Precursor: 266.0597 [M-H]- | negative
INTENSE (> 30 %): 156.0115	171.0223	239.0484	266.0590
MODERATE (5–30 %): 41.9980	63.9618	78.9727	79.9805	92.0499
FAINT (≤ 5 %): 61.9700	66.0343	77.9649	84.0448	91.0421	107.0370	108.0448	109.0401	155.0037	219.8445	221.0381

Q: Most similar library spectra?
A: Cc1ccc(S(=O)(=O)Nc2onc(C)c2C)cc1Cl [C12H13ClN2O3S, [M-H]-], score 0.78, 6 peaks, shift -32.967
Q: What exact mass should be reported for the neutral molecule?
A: 267.0678
Q: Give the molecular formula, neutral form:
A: C11H13N3O3S
Q: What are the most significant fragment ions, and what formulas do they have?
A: 239.0484 C10H11N2O3S-; 171.0223 C6H7N2O2S-; 156.0115 C6H6NO2S-; 79.9805 H2NO2S-; 63.9618 O2S-
Q: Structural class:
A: Benzenesulfonamides
Q: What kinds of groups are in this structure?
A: aniline nitrogen, sulfonamide, benzene ring
Q: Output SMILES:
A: Cc1noc(NS(=O)(=O)c2ccc(N)cc2)c1C
Q: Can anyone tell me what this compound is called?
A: sulfisoxazole
Q: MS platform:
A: Orbitrap ID-X
Q: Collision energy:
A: NCE 20/30/60 merged
